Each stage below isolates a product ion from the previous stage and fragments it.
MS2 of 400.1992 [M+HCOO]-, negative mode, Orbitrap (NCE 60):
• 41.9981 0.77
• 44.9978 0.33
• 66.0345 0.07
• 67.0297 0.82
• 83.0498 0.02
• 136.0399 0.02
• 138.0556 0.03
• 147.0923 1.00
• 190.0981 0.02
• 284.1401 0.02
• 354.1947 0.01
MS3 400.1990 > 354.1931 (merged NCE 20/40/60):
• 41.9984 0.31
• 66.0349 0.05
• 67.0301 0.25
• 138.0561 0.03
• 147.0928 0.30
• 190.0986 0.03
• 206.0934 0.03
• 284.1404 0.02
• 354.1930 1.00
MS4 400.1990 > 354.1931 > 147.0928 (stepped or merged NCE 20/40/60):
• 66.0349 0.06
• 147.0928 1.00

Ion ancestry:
C20H26N5O4- -(CH2O2)-> C19H24N5O2- -(C10H13N3O2)-> C9H11N2-
FORMULA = C19H25N5O2
SMILES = Cc1nc(C2CC2)nc(C)c1C(=O)NC1CC(Cn2cccn2)CC1O
